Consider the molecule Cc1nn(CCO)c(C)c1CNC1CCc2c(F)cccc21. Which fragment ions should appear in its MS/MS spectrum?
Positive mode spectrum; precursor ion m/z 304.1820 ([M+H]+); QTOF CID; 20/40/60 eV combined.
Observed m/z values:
- small [0-5%]: 68.0495 [C4H6N+] 94.0659 97.0763 [C5H9N2+] 108.0688 115.0549 123.0923 141.1041 [C7H13N2O+]
- medium [5-30%]: 82.0654 135.0614 [C9H8F+] 135.0925
- large [30-100%]: 109.0763 [C6H9N2+] 153.1029 [C8H13N2O+] 304.1830 [C17H23FN3O+]
